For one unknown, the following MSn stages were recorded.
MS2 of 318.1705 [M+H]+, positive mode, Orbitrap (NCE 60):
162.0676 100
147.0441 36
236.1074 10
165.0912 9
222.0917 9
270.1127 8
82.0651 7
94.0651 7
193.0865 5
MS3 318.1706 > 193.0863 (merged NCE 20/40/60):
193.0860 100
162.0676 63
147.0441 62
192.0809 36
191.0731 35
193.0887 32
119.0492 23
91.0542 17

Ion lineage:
C18H24NO4+ -(C7H11NO)-> C11H13O3+
Q: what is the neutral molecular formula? C18H23NO4. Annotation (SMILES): COC1C=C2CCN3Cc4cc(OC)c(OC)cc4C(C1O)C23. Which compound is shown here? Galanthine.
